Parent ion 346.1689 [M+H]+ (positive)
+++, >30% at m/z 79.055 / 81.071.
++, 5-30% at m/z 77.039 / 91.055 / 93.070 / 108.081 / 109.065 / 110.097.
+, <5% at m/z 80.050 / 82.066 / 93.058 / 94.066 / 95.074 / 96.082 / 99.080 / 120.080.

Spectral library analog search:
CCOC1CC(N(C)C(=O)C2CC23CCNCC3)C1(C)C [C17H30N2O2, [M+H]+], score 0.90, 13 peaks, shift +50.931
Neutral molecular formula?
C16H27NO5S
What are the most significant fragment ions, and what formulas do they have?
81.071 C6H9+, 79.055 C6H7+, 77.039 C6H5+
SMILES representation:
COC(=O)C1CC12CCN(S(=O)(=O)CC(OC)C1CCC1)CC2
Which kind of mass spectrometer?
Bruker timsTOF Pro 2
Energy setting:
60 eV
Collision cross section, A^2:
179.5
